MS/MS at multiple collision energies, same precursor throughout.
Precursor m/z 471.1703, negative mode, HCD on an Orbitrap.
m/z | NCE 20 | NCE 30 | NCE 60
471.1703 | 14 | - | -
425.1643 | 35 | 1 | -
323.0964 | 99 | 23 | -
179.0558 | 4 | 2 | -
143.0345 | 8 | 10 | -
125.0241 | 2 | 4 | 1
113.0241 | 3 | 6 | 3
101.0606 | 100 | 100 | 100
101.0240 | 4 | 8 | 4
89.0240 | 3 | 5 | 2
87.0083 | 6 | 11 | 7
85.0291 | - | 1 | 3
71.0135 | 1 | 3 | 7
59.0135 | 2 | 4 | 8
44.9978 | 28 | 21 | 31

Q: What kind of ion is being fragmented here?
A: [M+HCOO]-
Q: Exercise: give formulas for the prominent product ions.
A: 425.1643 C17H29O12-, 323.0964 C12H19O10-, 101.0606 C5H9O2-, 87.0083 C3H3O3-, 44.9978 CHO2-
Q: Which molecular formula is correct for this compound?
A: C17H30O12
Q: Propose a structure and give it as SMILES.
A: CCC(C)C(=O)OC1C(OC2OC(CO)C(O)C(O)C2O)OC(CO)C(O)C1O
